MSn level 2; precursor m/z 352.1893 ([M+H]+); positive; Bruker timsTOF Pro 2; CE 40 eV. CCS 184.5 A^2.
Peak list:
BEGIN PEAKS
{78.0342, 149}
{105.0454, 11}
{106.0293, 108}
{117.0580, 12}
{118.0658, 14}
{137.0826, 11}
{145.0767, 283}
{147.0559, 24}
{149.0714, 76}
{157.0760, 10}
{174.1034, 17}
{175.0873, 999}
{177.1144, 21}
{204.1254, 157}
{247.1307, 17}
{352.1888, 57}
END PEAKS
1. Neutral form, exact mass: 351.1808
2. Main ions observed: 204.1254 C10H14N5+, 175.0873 C10H11N2O+, 145.0767 C9H9N2+, 106.0293 C6H4NO+, 78.0342 C5H4N+
3. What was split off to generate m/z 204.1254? C8H8N2O
4. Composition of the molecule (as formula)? C18H21N7O
5. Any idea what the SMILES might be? C(=O)(c1ccccn1)N1CCN(c2cc(CCC)nc3ncnn23)CC1
